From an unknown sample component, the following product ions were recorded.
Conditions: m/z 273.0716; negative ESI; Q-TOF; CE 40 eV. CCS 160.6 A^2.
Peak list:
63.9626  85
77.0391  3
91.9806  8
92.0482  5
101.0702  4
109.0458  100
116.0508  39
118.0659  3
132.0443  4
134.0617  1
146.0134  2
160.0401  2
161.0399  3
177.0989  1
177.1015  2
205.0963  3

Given [M-H]-, one obtains M = 273.0716 + 1.0073 = 274.0789 Da.
Elemental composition C11H15FN2O3S (+0.5 ppm, RDBE 5), picked from 41 formulas within 10 ppm.
Can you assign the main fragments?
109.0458 C7H6F-, loss of C4H8N2O3S
101.0702 C4H9N2O-, loss of C7H5FO2S
91.9806 CH2NO2S-, loss of C10H12FNO
63.9626 O2S-, loss of C11H14FN2O
Fragment-to-structure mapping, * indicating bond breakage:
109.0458 *Cc1ccccc1F
101.0702 *NCC(=O)NCC
Candidate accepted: CCNC(=O)CNS(=O)(=O)Cc1ccccc1F, C11H15FN2O3S.
